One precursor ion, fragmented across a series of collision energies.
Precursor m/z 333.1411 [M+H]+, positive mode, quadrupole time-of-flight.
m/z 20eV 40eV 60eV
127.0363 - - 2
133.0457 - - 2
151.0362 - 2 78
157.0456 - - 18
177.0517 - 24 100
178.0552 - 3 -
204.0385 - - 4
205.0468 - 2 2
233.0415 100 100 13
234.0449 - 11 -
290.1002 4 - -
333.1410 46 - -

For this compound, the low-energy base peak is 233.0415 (C13H7F2O2+) and the high-energy base peak is 177.0517 (C11H7F2+).
FRAGMENTS	233.0415 C13H7F2O2+; 177.0517 C11H7F2+
FORMULA	C18H18F2N2O2
SMILES	O=C(c1ccc(Oc2ccc(F)cc2F)cc1)N1CCCNCC1
NAME	1-[4-(2,4-difluorophenoxy)benzoyl]-1,4-diazepane
